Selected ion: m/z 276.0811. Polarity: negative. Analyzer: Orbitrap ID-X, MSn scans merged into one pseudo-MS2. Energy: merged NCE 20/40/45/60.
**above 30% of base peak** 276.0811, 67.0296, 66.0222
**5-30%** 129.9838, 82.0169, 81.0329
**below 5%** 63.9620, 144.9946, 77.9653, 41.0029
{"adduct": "[M-H]-", "formula": "C13H15N3O2S", "fragments": "129.9838 C3H2N2O2S-; 67.0296 C3H3N2-; 66.0222 C3H2N2-", "smiles": "n1cc(S(=O)(=O)NC2CCCc3ccccc32)c[nH]1"}
